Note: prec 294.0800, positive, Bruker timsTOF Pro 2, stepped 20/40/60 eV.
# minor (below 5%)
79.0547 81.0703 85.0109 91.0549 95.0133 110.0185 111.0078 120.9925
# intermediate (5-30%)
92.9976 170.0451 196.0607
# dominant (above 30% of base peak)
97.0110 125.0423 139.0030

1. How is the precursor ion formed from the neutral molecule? [M+H]+
2. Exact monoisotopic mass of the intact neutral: 293.0722
3. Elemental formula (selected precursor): C14H16NO4S+
4. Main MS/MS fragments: 196.0607 C9H10NO4+; 170.0451 C7H8NO4+; 139.0030 C6H3O4+; 125.0423 C7H9S+; 120.9925 C6HO3+; 97.0110 C5H5S+; 92.9976 C5HO2+
5. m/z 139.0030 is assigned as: C6H3O4+
6. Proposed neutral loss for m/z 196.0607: C5H6S
7. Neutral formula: C14H15NO4S
8. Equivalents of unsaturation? 8
9. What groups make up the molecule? carboxylic acid; amide; furan; thiophene
10. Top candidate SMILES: CC(Cc1ccsc1)N(C)C(=O)c1cc(C(=O)O)co1
11. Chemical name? 5-{methyl[1-(thiophen-3-yl)propan-2-yl]carbamoyl}furan-3-carboxylic acid
